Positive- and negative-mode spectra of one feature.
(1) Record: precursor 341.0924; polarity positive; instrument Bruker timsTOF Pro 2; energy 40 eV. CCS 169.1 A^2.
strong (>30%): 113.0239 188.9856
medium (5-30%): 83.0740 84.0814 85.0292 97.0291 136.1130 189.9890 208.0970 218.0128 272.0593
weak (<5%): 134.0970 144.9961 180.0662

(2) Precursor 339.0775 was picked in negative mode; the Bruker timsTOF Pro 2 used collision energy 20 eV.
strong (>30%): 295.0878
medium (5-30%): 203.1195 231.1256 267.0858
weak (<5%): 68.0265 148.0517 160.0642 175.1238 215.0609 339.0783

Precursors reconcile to 340.0851 from 341.0924 as [M+H]+; 340.0848 from 339.0775 as [M-H]-.
Candidate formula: C13H16N4O5S. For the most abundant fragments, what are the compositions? from the [M+H]+ precursor, 272.0593 C11H14NO5S+, 188.9856 C6H5O5S+, 113.0239 C5H5O3+, 85.0292 C4H5O2+, 84.0814 C5H10N+. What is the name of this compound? 3-methyl-5-{[3-(1H-1,2,3-triazol-1-yl)piperidin-1-yl]sulfonyl}furan-2-carboxylic acid. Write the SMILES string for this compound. Cc1cc(S(=O)(=O)N2CCCC(n3ccnn3)C2)oc1C(=O)O.
